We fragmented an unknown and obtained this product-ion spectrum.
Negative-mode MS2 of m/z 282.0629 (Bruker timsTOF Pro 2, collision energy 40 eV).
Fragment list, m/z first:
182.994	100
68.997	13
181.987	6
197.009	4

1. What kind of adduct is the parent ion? [M-H]-
2. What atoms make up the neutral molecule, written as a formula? C10H13ClF3N3O
3. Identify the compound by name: 2-[4-chloro-5-methyl-3-(trifluoromethyl)-1H-pyrazol-1-yl]-N-propylacetamide
4. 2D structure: CCCNC(=O)Cn1nc(C(F)(F)F)c(Cl)c1C
